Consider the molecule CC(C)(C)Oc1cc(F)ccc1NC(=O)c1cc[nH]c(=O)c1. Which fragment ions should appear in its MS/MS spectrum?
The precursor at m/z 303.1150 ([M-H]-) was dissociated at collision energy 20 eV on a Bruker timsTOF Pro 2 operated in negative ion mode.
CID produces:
m/z 152.0155 intensiteit 14
m/z 229.0421 intensiteit 3
m/z 246.0448 intensiteit 78
m/z 247.0526 intensiteit 100
m/z 303.1159 intensiteit 34
CCS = 170.1
